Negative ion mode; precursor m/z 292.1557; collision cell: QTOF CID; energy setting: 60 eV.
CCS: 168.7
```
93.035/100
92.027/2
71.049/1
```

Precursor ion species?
[M-H]-
Possible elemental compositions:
C16H23NO4 (+0.9 ppm), C9H23N7O2S (-1.4 ppm), C14H22F3NO2 (+9.3 ppm); 14 CHNOPSFCl formulas within 10 ppm
Deduce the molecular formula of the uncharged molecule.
C16H23NO4
Assign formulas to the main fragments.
93.035 C6H5O-
Assigned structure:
CCC1(O)CCN(CCOc2cccc(C(=O)O)c2)CC1
Name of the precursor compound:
3-[2-(4-ethyl-4-hydroxypiperidin-1-yl)ethoxy]benzoic acid
